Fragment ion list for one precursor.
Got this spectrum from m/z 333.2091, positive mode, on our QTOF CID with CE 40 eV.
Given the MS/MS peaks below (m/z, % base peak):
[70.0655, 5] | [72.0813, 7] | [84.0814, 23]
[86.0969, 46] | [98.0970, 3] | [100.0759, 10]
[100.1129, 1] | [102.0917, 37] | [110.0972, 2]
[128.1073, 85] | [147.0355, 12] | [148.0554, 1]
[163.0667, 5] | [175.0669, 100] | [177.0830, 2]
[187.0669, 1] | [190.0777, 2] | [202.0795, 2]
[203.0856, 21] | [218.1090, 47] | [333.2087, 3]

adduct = [M+H]+
neutral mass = 332.2012
precursor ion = C18H26FN4O+
fragments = 218.1090 C12H13FN3+; 175.0669 C10H8FN2+; 147.0355 C8H4FN2+; 128.1073 C7H14NO+; 102.0917 C5H12NO+; 100.0759 C5H10NO+; 86.0969 C5H12N+; 84.0814 C5H10N+
diagnostic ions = 100.0759 = methylene-morpholinium
formula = C18H25FN4O
rdbe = 8
groups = tertiary amine, aniline nitrogen, nitrile, benzene ring, piperazine, morpholine, aryl fluoride
smiles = CCN1CCOC(CN2CCN(c3ccc(F)cc3C#N)CC2)C1
name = 2-{4-[(4-ethylmorpholin-2-yl)methyl]piperazin-1-yl}-5-fluorobenzonitrile
